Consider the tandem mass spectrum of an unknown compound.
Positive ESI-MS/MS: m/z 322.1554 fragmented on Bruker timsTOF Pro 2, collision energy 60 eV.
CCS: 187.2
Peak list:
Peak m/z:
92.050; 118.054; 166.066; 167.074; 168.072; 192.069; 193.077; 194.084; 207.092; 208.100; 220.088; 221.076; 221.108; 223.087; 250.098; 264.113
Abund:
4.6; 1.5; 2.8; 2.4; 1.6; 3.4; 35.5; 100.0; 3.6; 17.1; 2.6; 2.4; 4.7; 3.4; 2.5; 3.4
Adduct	[M+H]+
Neutral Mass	321.1477
Precursor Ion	C19H20N3O2+
Fragments	264.113 C16H14N3O+; 194.084 C13H10N2+; 193.077 C13H9N2+; 192.069 C13H8N2+; 92.050 C6H6N+
Formula	C19H19N3O2
Rdbe	12
Groups	amide, alcohol, benzene ring, pyrrolidine, imidazole
Smiles	C(=O)(c1ccc(-n2cnc3ccccc32)cc1)N1CCC(O)C1C
